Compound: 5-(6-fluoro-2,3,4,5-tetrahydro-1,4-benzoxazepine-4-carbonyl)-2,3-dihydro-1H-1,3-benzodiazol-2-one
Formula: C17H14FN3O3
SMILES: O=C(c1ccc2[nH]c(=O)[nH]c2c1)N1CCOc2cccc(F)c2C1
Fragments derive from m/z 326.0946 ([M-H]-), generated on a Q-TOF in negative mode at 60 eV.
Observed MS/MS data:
202.0620 54
172.0516 23
159.0562 77
158.0481 24
158.0351 106
133.0404 919
132.0322 999
131.0240 23
124.0323 153
111.0251 43
Collision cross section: 180.3
